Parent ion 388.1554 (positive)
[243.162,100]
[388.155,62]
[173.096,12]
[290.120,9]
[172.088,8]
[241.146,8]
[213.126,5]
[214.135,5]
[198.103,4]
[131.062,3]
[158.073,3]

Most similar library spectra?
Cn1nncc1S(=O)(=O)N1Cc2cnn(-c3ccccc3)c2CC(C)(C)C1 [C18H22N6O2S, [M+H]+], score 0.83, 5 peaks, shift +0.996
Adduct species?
[M+H]+
Monoisotopic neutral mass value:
387.1477
Candidate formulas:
C17H21N7O2S (+1.0 ppm), C14H20ClF2N9 (-4.4 ppm), C17H26FN3O2S2 (+7.9 ppm); 99 CHNOPSFCl formulas within 10 ppm
Formula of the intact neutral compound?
C17H21N7O2S
Determine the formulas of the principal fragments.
243.162 C14H19N4+, 241.146 C14H17N4+, 172.088 C10H10N3+
Anyone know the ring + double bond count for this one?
11
Give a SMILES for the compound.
Cn1nncc1S(=O)(=O)N1Cc2cnn(-c3ccncc3)c2CC(C)(C)C1
MS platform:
Bruker timsTOF Pro 2
Collision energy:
20/40/60 eV combined
Collision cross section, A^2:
189.5
